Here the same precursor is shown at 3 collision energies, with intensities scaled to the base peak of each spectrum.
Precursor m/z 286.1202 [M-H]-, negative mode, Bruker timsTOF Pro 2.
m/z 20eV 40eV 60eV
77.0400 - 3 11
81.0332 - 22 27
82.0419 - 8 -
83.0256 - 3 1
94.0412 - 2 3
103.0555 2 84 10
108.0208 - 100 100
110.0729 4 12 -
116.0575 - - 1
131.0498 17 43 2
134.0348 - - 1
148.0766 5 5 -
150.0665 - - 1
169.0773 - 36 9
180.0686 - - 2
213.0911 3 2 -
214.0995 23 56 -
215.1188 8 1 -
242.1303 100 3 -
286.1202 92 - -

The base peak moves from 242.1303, C14H16N3O-, at the lowest energy to 108.0208, C4H2N3O-, at the highest.
Question: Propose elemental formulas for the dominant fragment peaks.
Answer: 242.1303 C14H16N3O-; 214.0995 C12H12N3O-; 131.0498 C9H7O-; 110.0729 C5H8N3-; 108.0208 C4H2N3O-; 103.0555 C8H7-; 77.0400 C6H5-
Question: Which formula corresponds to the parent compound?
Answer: C15H17N3O3
Question: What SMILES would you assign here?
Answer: CCn1cc(NC(=O)CCc2ccc(C(=O)O)cc2)cn1
Question: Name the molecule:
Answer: 4-{2-[(1-ethyl-1H-pyrazol-4-yl)carbamoyl]ethyl}benzoic acid
